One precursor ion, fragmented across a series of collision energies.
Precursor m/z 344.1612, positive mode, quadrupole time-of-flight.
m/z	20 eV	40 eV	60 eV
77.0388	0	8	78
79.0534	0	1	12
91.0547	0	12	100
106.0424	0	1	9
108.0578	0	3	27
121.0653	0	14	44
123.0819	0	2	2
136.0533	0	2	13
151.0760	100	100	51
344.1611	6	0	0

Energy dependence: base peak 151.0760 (C9H11O2+) at low CE -> 91.0547 (C7H7+) at high CE.
{"adduct": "[M+H]+", "formula": "C18H21N3O4", "smiles": "COc1cc(CN(C)C(=O)c2cc(=O)[nH]c(C3CC3)n2)cc(OC)c1"}
